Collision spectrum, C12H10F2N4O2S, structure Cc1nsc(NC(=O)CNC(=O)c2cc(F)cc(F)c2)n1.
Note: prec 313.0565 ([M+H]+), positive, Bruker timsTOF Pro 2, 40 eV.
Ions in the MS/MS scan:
strong (>30%): 116.028 141.016 [C7H3F2O+]
medium (5-30%): 75.001 89.017 113.021 [C6H3F2+]
weak (<5%): 74.006 84.055 118.025
CCS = 169.8
